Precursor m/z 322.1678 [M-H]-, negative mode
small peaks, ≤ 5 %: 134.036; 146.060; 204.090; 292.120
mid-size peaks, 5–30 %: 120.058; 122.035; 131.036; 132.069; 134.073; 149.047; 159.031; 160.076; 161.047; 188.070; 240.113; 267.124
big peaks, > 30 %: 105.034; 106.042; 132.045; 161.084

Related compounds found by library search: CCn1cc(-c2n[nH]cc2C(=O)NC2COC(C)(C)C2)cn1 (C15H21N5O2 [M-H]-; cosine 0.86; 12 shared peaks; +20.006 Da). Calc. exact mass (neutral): 323.1746. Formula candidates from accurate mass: C18H21N5O (+1.4 ppm), C15H22FN5O2 (-2.1 ppm), C12H26ClN5O3 (+8.2 ppm), C15H25N5OS (-9.0 ppm); 23 CHNOPSFCl formulas within 10 ppm. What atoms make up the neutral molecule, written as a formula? C18H21N5O. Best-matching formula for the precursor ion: C18H20N5O-. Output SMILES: CCn1cc(-c2n[nH]cc2C(=O)NCCc2cccc(C)c2)cn1. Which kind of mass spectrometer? Bruker timsTOF Pro 2. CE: 40 eV. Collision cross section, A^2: 185.8.
